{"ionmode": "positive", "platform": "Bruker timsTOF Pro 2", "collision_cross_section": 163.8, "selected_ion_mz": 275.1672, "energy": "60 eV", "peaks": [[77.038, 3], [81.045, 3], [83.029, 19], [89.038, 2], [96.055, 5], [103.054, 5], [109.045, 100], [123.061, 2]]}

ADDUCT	[M+H]+
FORMULA	C15H19FN4
SMILES	CC(C)C(NCc1nccc(N)n1)c1ccc(F)cc1
